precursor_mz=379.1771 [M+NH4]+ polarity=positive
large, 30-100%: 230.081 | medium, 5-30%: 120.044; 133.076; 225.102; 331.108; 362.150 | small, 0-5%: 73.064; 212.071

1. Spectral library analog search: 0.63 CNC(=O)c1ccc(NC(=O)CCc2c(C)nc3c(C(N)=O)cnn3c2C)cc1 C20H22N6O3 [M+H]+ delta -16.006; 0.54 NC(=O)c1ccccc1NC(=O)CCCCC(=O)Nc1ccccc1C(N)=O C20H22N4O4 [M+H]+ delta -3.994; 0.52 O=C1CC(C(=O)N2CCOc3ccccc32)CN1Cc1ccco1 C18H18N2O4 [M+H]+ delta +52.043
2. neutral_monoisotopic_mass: 361.1426
3. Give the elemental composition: C21H19N3O3
4. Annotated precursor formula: C21H23N4O3+
5. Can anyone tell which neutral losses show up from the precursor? H3N (ammonia from the adduct) to 362.150
6. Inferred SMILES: CNC(=O)c1cccc(NC(=O)c2nc(-c3ccccc3)oc2C2CC2)c1
7. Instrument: Orbitrap ID-X
8. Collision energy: NCE 20%
